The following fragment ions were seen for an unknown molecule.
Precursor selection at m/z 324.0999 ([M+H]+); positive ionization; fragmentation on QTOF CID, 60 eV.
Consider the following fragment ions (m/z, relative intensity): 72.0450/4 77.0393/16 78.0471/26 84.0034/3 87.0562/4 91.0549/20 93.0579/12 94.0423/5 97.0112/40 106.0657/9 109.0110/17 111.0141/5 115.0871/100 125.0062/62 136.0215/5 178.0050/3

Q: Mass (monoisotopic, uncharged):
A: 323.0915
Q: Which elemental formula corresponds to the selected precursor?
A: C12H17F3N3O2S+
Q: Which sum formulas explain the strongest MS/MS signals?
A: 136.0215 C7H6NS+; 115.0871 C5H11N2O+; 111.0141 C5H5NS+; 87.0562 C3H7N2O+; 72.0450 C3H6NO+
Q: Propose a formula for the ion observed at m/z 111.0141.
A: C5H5NS+
Q: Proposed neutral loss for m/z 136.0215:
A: C5H11F3N2O2
Q: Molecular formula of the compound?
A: C12H16F3N3O2S
Q: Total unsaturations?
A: 5
Q: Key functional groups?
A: urea; benzene ring; trifluoromethyl
Q: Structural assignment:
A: C(C)NC(=O)NCCN=S(=O)(c1ccccc1)C(F)(F)F
